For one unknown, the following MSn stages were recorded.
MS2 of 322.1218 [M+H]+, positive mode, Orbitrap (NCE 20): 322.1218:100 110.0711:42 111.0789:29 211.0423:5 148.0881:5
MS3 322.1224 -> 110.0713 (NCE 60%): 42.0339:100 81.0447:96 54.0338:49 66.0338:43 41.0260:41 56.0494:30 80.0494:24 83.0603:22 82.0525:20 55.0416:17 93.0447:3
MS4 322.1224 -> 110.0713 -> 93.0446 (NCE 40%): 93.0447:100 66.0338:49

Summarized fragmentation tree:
C15H20N3O3S+ -(C10H12O3S)-> C5H8N3+ -(H3N)-> C5H5N2+
Which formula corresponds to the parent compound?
C15H19N3O3S
Assigned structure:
c1(N(C)S(=O)(=O)c2ccc3c(c2)CC(C)(C)O3)ccn(C)n1
